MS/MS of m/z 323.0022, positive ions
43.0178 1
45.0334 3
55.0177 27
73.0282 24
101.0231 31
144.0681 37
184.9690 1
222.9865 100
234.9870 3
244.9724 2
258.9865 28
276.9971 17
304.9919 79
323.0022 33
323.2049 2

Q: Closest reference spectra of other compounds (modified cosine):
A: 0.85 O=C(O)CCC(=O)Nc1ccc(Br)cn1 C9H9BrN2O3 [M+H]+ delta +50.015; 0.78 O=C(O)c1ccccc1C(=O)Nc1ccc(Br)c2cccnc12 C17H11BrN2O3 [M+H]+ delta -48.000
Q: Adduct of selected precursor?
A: [M+H]+
Q: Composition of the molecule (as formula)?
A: C13H11BrN2O3
Q: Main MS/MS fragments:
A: 304.9919 C13H10BrN2O2+; 258.9865 C12H8BrN2+; 222.9865 C9H8BrN2+; 144.0681 C9H8N2+; 101.0231 C4H5O3+
Q: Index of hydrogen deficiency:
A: 9
Q: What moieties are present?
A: carboxylic acid, amide, benzene ring, pyridine, aryl bromide
Q: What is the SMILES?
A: c1cnc2c(NC(=O)CCC(=O)O)ccc(Br)c2c1
Q: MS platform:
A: Orbitrap ID-X
Q: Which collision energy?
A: merged NCE 20/30/60
